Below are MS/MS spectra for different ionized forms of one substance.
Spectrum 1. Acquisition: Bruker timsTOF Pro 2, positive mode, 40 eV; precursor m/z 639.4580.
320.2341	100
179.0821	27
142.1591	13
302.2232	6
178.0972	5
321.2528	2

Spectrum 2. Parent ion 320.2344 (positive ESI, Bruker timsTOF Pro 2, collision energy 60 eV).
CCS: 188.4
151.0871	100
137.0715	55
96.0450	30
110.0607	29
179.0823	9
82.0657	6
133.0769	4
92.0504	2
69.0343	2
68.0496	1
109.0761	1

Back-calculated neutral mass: 319.2254 from 639.4580 as [2M+H]+, 319.2271 from 320.2344 as [M+H]+.
{"formula": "C18H29N3O2", "fragments": "from the [M+H]+ precursor, 179.0823 C9H11N2O2+; 151.0871 C8H11N2O+; 137.0715 C7H9N2O+; 110.0607 C6H8NO+; 96.0450 C5H6NO+", "smiles": "Cc1nc(C)c(CCC(=O)NCC2CCCCCCC2)c(=O)[nH]1", "name": "N-(cyclooctylmethyl)-3-(2,4-dimethyl-6-oxo-1,6-dihydropyrimidin-5-yl)propanamide"}
